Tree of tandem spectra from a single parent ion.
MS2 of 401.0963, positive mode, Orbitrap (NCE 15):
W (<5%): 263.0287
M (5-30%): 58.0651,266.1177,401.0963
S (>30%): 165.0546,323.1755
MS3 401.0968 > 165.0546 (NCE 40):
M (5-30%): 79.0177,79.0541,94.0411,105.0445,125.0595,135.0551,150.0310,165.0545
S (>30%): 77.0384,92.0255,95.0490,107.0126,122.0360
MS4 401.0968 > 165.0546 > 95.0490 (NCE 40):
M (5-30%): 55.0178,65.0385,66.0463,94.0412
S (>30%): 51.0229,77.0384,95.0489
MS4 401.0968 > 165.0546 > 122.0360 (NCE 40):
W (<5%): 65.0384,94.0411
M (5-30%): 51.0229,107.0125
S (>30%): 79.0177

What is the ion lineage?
C20H18FN2O4S+ -(C11H9FN2OS)-> C9H9O3+ -(C3H2O2)-> C6H7O+
C20H18FN2O4S+ -(C11H9FN2OS)-> C9H9O3+ -(C2H3O)-> C7H6O2+
ADDUCT	[M+H]+
FORMULA	C20H17FN2O4S
SMILES	COc1ccc(OC)c(C(=O)CSc2nccn(-c3cccc(F)c3)c2=O)c1
